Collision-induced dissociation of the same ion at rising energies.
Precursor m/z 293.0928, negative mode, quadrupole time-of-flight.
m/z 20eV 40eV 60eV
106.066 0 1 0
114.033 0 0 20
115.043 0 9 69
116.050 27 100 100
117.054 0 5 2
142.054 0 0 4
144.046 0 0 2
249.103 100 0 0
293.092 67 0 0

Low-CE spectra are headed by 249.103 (C16H13N2O-); high-CE spectra are headed by 116.050 (C8H6N-).
{"adduct": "[M-H]-", "formula": "C17H14N2O3", "smiles": "Cc1ccc(C(=O)O)cc1NC(=O)c1ccc2cc[nH]c2c1"}
